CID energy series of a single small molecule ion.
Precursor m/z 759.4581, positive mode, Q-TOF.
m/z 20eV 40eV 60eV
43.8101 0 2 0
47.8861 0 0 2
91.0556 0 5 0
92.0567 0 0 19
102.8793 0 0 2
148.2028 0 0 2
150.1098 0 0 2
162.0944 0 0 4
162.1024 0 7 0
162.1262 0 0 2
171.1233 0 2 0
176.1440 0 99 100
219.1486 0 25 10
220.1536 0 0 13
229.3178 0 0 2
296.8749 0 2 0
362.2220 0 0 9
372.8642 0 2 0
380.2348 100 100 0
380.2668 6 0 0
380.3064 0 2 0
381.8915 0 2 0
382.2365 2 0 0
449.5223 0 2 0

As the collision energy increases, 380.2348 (C23H30N3O2+) gives way to 176.1440 (C12H18N+) as the dominant ion.
Adduct	[2M+H]+
Fragments	380.2348 C23H30N3O2+; 219.1486 C13H19N2O+; 176.1440 C12H18N+
Formula	C23H29N3O2
Smiles	CC(NC(=O)N1CCC(Cc2ccccc2)CC1)c1cccc(NC(C)=O)c1
